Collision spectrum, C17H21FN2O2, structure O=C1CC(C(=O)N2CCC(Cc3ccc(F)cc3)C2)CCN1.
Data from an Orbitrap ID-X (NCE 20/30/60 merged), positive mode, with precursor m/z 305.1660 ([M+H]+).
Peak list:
Large: 126.0547 180.1181 305.1658. Medium: 55.0176 55.0540 70.0648 98.0598 109.0445 123.0238 135.0601 155.0812. Small: 69.0332 80.0492 113.0394 163.0916 274.1350 288.1398.
